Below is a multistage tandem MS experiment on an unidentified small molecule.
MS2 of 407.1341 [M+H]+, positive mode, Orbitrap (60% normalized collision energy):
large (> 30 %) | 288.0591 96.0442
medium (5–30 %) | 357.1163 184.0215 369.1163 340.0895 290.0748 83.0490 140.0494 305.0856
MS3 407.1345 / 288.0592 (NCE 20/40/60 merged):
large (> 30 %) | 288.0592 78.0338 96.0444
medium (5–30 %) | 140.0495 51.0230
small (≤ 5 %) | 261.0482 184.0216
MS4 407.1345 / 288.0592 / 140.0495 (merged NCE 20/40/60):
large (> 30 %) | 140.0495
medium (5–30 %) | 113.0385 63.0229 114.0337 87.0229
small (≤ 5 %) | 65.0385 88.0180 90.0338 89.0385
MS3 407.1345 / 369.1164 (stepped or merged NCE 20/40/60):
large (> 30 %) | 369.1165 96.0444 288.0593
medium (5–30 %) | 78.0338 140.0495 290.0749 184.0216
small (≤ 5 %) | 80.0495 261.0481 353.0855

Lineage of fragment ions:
C22H20FN4OS+, minus C5H10FNO gives C17H10N3S+
C22H20FN4OS+, minus FH3O gives C22H17N4S+
FORMULA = C22H19FN4OS
SMILES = c1(N2CCC(F)(CO)C2)nc(-c2ccccn2)nc2scc(-c3ccccc3)c12
